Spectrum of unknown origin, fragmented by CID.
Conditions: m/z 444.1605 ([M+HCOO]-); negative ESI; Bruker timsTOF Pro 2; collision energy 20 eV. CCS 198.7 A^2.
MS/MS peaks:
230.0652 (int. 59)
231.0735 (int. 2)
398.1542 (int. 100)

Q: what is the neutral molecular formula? C18H26FN3O4S
Propose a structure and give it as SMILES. CCN(CC)S(=O)(=O)c1ccc(F)c(C(=O)NCCC(=O)N2CCCC2)c1
